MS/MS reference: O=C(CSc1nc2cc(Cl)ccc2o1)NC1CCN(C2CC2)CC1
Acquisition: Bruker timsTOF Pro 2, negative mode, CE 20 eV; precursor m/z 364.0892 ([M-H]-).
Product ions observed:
mz I
364.0906 4
290.1065 100
183.9633 32
167.9861 38
151.9903 3
CCS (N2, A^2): 191.3
